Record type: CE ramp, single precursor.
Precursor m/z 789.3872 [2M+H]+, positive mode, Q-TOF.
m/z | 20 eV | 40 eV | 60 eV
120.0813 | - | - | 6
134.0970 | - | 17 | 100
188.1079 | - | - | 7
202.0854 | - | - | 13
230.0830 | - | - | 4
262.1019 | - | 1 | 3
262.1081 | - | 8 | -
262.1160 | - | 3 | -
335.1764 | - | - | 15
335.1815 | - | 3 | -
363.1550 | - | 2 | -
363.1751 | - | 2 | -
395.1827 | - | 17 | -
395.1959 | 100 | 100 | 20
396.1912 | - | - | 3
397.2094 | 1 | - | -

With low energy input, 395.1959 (C23H27N2O4+) is the prominent product ion; with high energy input, 134.0970 (C9H12N+) is.
- Fragment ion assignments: 395.1959 C23H27N2O4+, 335.1764 C21H23N2O2+, 202.0854 C12H12NO2+, 134.0970 C9H12N+
- MolecularFormula: C23H26N2O4
- Molecular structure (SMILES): N(C(=O)C1CC(=O)N(c2cccc(C)c2C)C1)C(Cc1ccccc1)C(=O)OC
